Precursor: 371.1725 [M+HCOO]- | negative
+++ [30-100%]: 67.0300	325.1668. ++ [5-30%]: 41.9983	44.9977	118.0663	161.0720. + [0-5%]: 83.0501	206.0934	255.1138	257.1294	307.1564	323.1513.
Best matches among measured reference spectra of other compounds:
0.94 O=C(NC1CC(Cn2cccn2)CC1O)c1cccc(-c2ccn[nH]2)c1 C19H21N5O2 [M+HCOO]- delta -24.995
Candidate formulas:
C18H22N4O2 (+0.1 ppm), C11H22N10S (-2.0 ppm), C15H23FN4O3 (-3.4 ppm); 17 CHNOPSFCl formulas within 5 ppm
What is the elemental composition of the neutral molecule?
C18H22N4O2
Annotated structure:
O=C(NC1CC(Cn2cccn2)CC1O)c1ccnc2c1CCC2
Instrument:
Orbitrap ID-X, MSn scans merged into one pseudo-MS2
Which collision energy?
merged NCE 15/20/40/60
